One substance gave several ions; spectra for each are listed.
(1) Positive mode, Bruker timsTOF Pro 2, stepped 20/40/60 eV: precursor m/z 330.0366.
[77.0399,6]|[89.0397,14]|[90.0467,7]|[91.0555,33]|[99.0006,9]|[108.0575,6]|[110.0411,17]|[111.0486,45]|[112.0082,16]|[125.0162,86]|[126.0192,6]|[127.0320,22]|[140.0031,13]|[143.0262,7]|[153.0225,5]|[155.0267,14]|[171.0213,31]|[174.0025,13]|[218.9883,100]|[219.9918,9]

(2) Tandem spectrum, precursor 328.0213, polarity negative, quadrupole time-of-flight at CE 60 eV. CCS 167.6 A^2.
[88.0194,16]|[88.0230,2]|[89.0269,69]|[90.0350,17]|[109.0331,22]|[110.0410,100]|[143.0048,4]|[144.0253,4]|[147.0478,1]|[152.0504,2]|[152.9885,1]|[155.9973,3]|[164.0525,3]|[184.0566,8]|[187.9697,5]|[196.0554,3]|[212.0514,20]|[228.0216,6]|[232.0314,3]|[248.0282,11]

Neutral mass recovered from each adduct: 329.0293 from 330.0366 as [M+H]+, 329.0286 from 328.0213 as [M-H]-.
Determine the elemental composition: C14H13ClFNO3S
Identify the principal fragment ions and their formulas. from the [M+H]+ precursor, 218.9883 C8H8ClO3S+; 174.0025 C6H5FNO2S+; 143.0262 C7H8ClO+; 110.0411 C6H5FN+
Identify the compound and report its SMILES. COc1cc(C)c(Cl)cc1S(=O)(=O)Nc1ccccc1F
